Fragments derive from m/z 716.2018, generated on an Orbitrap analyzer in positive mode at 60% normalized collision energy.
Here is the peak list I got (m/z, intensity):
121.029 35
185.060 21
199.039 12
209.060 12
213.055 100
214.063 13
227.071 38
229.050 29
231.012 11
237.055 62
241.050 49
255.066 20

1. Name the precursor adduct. [M+NH4]+
2. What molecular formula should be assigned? C34H34O14S
3. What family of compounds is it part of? Naphthopyrans / Naphthopyranones
4. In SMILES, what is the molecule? COC(=O)CC1CC2(SC34CC(CC(=O)OC)OC(C)C3(O)C(=O)c3c(O)cccc3C4=O)C(=O)c3cccc(O)c3C(=O)C2(O)C(C)O1
5. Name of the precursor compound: (-)-BE-52440A
